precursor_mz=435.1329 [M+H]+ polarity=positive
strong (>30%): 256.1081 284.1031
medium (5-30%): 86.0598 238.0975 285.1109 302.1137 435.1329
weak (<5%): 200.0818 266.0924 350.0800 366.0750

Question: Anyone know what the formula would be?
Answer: C19H22N4O6S
Question: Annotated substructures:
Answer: lactam; methoxy; sulfonamide; benzene ring; morpholine; pyrazole
Question: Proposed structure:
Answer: COc1ccc(-c2c(C)nn3c2NC(=O)CCC3=O)cc1S(=O)(=O)N1CCOCC1
Question: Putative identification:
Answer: 3-[4-METHOXY-3-(MORPHOLINE-4-SULFONYL)PHENYL]-2-METHYL-4H,5H,6H,7H,8H-PYRAZOLO[1,5-A][1,3]DIAZEPINE-5,8-DIONE
Question: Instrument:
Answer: Orbitrap ID-X
Question: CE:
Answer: NCE 30%
